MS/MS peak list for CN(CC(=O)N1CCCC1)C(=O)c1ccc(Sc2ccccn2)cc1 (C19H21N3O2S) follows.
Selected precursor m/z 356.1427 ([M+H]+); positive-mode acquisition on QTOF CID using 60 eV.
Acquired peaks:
peak 78.0339 / 3 "C5H4N+"
peak 115.0545 / 7
peak 153.0582 / 3
peak 154.0658 / 8
peak 185.0306 / 7 "C11H7NS+"
peak 186.0380 / 100 "C11H8NS+"
peak 188.0336 / 6
peak 214.0329 / 32 "C12H8NOS+"
peak 216.0316 / 2
Ion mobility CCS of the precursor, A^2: 178.1
